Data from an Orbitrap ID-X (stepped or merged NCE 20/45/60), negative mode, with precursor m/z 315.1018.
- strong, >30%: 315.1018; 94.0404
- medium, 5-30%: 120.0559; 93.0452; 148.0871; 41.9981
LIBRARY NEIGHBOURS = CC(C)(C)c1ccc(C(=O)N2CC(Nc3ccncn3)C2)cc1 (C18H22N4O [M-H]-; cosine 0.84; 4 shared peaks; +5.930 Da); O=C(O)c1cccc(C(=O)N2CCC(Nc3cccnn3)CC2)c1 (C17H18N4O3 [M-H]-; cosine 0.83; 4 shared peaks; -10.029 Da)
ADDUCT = [M-H]-
FORMULA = C16H17ClN4O
FRAGMENTS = 148.0871 C8H10N3-, 120.0559 C6H6N3-, 94.0404 C4H4N3-, 93.0452 C5H5N2-, 41.9981 CNO-
DIAGNOSTIC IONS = 41.9981 = cyanate
GROUPS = amide; benzene ring; piperidine; pyrimidine; aryl chloride
SMILES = C1CN(C(=O)c2ccccc2Cl)CCC1Nc1ccncn1
